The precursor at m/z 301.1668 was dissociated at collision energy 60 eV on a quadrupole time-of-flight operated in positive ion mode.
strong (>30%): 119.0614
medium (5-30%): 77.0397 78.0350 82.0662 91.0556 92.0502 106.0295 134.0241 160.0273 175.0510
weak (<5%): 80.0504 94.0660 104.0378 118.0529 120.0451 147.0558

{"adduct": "[M+H]+", "neutral_mass": "300.1586", "candidate_formulas": "C13H21FN4O3 (-0.8 ppm), C16H20N4O2 (+3.0 ppm), C10H22F2N4O4 (-4.6 ppm), C13H24ClF3N2 (+5.0 ppm), C15H24O6 (+7.4 ppm); 25 CHNOPSFCl formulas within 10 ppm", "formula": "C16H20N4O2", "fragments": "175.0510 C9H7N2O2+, 160.0273 C8H4N2O2+, 134.0241 C7H4NO2+, 119.0614 C7H7N2+, 77.0397 C6H5+", "smiles": "Cn1cc(-c2ccoc2C(=O)NC2CC(N)C23CCC3)cn1"}
